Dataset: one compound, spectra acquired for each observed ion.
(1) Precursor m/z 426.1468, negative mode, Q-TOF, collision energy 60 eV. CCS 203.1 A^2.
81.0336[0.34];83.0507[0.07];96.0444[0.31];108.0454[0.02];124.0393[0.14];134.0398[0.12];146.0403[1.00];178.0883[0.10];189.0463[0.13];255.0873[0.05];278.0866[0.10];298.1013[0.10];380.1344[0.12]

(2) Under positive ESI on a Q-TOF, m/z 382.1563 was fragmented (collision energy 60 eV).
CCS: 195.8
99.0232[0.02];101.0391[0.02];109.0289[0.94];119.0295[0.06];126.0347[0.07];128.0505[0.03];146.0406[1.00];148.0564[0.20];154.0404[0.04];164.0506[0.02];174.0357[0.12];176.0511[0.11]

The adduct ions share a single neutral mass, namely 381.1486 from 426.1468 as [M+HCOO]-, 381.1490 from 382.1563 as [M+H]+.
Q: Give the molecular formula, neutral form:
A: C21H20FN3O3
Q: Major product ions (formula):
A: from the [M+H]+ precursor, 176.0511 C10H7FNO+; 174.0357 C10H5FNO+; 148.0564 C9H7FN+; 146.0406 C9H5FN+; 109.0289 C6H5O2+
Q: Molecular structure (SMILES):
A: Fc1ccc2ncc(C(=O)N3CCC(NC(=O)c4ccoc4C)CC3)cc2c1
Q: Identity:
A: N-[1-(6-fluoroquinoline-3-carbonyl)piperidin-4-yl]-2-methylfuran-3-carboxamide
